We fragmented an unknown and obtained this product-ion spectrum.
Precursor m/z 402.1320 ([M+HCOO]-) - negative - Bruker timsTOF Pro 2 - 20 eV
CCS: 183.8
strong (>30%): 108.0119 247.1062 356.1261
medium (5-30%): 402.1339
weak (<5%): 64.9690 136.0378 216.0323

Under [M+HCOO]-, neutral M equals 402.1320 - 44.9982 = 357.1338 Da.
Mass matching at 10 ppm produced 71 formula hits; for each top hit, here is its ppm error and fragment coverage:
C13H22F3N3O3S +1.1 ppm, 100%
C16H24FN3OS2 -1.9 ppm, 100%
C16H21F2N3O2S +4.3 ppm, 100%
C10H23N5O7S +5.5 ppm, 100%
C15H23N3O5S -5.7 ppm, 100%
Fragment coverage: C13H22F3N3O3S equals C10H23N5O7S. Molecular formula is C13H22F3N3O3S (+1.1 ppm, RDBE 3).
Main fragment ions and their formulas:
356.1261 C13H21F3N3O3S-, loss of formic acid from the adduct (CH2O2)
247.1062 C11H14F3N2O-, loss of C3H9NO4S
108.0119 C2H6NO2S-, loss of C12H17F3N2O3
Interpreted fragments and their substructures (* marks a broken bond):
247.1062 *C1CN(C(=O)NCC=CCC)CC1C(F)(F)F
108.0119 *S(=O)(=O)N(C)C
Pretty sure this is CCC=CCNC(=O)N1CC(C(F)(F)F)C(S(=O)(=O)N(C)C)C1 - formula checks out as C13H22F3N3O3S.
